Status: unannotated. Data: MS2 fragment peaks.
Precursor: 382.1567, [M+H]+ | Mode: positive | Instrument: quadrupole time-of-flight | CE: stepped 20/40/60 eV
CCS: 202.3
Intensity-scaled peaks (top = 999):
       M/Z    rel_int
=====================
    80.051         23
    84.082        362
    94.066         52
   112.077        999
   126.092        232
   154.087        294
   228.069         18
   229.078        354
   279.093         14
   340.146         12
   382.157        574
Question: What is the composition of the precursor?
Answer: C21H21FN3O3+
Question: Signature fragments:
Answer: 84.082 = tetrahydropyridinium (piperidine type)
Question: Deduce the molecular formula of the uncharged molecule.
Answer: C21H20FN3O3
Question: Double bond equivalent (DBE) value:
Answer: 13
Question: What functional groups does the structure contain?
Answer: amide, benzene ring, piperidine, aryl fluoride
Question: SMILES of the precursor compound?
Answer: c1cc(-c2nc3ccc(NC(=O)C4CCN(C(C)=O)CC4)cc3o2)ccc1F
